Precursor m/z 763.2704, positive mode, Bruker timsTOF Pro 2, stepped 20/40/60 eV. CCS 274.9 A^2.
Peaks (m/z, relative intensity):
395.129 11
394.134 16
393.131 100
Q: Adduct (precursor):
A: [2M+Na]+
Q: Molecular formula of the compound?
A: C16H23ClN4O4
